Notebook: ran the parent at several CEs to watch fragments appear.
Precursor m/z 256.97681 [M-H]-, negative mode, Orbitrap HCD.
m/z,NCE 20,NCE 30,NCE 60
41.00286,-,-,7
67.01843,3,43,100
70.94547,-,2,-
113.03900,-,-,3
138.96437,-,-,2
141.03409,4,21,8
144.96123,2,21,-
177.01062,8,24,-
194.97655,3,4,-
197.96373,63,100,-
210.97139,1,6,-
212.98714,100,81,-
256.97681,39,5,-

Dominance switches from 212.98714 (C10H7Cl2O-) to 67.01843 (C4H3O-) across the collision energy range.
1. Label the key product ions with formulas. 212.98714 C10H7Cl2O-; 197.96373 C9H4Cl2O-; 177.01062 C10H6ClO-; 144.96123 C6H3Cl2-; 141.03409 C10H5O-; 67.01843 C4H3O-
2. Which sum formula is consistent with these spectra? C11H8Cl2O3
3. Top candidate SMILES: O=C(O)C1CC1C(=O)c1ccc(Cl)c(Cl)c1
